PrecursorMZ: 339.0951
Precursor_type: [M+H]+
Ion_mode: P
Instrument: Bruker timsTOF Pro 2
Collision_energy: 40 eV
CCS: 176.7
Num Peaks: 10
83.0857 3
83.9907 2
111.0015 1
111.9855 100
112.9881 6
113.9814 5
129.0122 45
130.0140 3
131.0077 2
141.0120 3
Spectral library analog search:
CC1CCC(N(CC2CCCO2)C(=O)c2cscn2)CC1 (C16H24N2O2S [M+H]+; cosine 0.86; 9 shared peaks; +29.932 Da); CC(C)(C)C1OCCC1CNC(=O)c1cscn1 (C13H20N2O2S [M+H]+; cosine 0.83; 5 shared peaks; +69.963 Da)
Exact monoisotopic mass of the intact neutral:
338.0871
Which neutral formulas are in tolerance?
C22H14N2S (+0.2 ppm), C20H16FO2P (+1.9 ppm), C14H18N4O2S2 (+2.1 ppm), C13H23Cl2F3S (+8.5 ppm), C14H15FN4O3S (+8.7 ppm); 101 CHNOPSFCl formulas within 10 ppm
Molecular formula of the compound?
C14H18N4O2S2
Which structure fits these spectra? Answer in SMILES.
C(CC)(CC)(CNC(=O)c1cscn1)NC(=O)c1cscn1
Q: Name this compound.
N-(3-{[(1,3-thiazol-4-yl)formamido]methyl}pentan-3-yl)-1,3-thiazole-4-carboxamide
